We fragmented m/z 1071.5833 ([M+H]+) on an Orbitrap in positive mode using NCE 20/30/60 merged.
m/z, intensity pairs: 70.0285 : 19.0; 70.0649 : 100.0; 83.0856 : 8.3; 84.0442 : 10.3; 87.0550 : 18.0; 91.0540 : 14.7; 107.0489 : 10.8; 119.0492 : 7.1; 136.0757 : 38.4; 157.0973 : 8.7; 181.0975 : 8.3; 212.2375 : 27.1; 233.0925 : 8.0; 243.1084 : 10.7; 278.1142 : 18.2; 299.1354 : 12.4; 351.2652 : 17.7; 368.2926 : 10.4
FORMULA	C50H78N12O14
NAME	Iturin A6
SMILES	CC(C)CCCCCCCCCCC1CC(=O)NC(CC(N)=O)C(=O)NC(Cc2ccc(O)cc2)C(=O)NC(CC(N)=O)C(=O)NC(CCC(N)=O)C(=O)N2CCCC2C(=O)NC(CC(N)=O)C(=O)NC(CO)C(=O)N1
REPORTED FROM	Bacillus amyloliquefaciens
